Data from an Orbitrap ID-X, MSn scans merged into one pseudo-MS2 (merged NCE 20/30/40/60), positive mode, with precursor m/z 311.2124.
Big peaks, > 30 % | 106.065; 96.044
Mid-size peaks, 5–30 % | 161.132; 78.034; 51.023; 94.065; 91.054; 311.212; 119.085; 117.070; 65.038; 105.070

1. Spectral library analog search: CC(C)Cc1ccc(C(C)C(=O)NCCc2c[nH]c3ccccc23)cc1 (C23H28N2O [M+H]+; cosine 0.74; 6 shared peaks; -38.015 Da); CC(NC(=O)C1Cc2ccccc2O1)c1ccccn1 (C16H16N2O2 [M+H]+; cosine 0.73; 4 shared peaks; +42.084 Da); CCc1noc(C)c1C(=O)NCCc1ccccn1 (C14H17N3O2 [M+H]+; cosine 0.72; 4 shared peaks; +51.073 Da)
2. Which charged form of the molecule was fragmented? [M+H]+
3. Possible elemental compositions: C12H28ClFN6 (+1.0 ppm), C20H26N2O (+2.0 ppm), C19H31ClO (-3.9 ppm); 8 CHNOPSFCl formulas within 5 ppm
4. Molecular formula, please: C20H26N2O
5. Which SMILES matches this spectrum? CC(C)Cc1ccc(C(C)C(=O)NCCc2ccccn2)cc1
